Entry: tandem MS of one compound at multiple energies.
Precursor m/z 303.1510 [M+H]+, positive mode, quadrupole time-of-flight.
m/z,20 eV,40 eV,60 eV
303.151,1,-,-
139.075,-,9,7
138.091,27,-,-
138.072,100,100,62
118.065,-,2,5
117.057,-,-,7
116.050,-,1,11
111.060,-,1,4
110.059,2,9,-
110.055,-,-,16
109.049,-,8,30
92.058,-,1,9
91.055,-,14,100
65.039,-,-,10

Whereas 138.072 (C8H9FN+) is the most intense fragment under gentle conditions, 91.055 (C7H7+) prevails under harsh ones.
Fragments	138.091 C8H12NO+, 138.072 C8H9FN+, 116.050 C8H6N+, 110.055 C7H7F+, 91.055 C7H7+, 65.039 C5H5+
Formula	C17H19FN2O2
Smiles	CCOc1ccccc1NC(=O)CNc1ccc(C)cc1F
